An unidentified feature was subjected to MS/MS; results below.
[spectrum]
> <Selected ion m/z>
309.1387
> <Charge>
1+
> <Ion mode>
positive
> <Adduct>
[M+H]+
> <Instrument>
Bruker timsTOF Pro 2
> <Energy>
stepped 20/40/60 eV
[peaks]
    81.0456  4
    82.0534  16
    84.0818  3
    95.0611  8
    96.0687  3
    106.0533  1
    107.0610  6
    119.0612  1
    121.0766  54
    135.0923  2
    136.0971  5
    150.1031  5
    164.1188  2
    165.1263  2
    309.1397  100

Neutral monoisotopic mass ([M+H]+): 309.1387 - 1.0073 = 308.1314 Da
For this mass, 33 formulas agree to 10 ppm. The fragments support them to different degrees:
C14H20N4O2S +2.4 ppm, 100%
C11H18F2N4O4 +5.9 ppm, 100%
C15H21N2O3P +7.9 ppm, 100%
C14H17FN4O3 +9.6 ppm, 100%
The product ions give C14H20N4O2S and C11H18F2N4O4 the same support; formula: C14H20N4O2S (+2.4 ppm, RDBE 7).
Fragment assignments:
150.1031 C8H12N3+, loss of C6H9NO2S
121.0766 C7H9N2+, loss of C7H12N2O2S
107.0610 C6H7N2+, loss of C8H14N2O2S
96.0687 C5H8N2+, loss of C9H13N2O2S
95.0611 C5H7N2+, loss of C9H14N2O2S
82.0534 C4H6N2+, loss of C10H15N2O2S
81.0456 C4H5N2+, loss of C10H16N2O2S
Fragment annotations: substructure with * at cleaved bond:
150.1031 *N(*)CC1CCc2nccn2C1
121.0766 *C1CCc2nccn2C1
107.0610 *CCc1nccn1C*
Annotated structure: 1-(1-cyanocyclopropyl)-N-({5H,6H,7H,8H-imidazo[1,2-a]pyridin-6-yl}methyl)-N-methylmethanesulfonamide (C14H20N4O2S), CN(CC1CCc2nccn2C1)S(=O)(=O)CC1(C#N)CC1
